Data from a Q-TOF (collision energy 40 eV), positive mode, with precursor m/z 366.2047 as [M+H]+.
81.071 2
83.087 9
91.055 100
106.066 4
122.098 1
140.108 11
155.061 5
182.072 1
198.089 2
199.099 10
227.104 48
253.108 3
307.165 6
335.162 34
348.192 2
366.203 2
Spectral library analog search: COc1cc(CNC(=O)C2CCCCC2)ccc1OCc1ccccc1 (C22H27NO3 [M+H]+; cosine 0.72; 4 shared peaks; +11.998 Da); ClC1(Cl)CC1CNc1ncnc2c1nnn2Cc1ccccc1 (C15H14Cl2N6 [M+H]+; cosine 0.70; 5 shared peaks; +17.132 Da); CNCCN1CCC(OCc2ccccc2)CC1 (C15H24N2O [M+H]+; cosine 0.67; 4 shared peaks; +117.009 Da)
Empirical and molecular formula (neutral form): C19H23N7O
Losses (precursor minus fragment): CH5N (methylamine) to 335.162
Which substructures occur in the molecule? amide; benzene ring; pyrimidine
Give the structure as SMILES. CNC(=O)C1CCC(Nc2ncnc3c2nnn3Cc2ccccc2)CC1
